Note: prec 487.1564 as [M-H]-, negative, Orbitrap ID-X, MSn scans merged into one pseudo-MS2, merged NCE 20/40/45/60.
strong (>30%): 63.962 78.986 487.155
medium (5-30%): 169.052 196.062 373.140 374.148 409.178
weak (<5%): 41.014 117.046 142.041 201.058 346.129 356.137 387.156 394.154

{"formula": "C22H25FN6O4S", "smiles": "COc1cc(N2CCOCC2)ccc1Nc1ncc(F)c(Nc2ccccc2NS(C)(=O)=O)n1"}
